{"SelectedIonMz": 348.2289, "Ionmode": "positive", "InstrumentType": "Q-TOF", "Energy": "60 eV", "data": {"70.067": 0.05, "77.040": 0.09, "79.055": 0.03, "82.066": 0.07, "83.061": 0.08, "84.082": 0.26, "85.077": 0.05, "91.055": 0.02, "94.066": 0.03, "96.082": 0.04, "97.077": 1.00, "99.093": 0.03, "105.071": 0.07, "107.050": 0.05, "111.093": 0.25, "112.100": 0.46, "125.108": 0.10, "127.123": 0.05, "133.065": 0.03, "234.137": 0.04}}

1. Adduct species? [M+H]+
2. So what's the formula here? C19H29N3O3
3. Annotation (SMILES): CC(C(=O)NC1CC1)N1CCN(CC(O)COc2ccccc2)CC1
4. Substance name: N-cyclopropyl-2-[4-(2-hydroxy-3-phenoxypropyl)piperazin-1-yl]propanamide
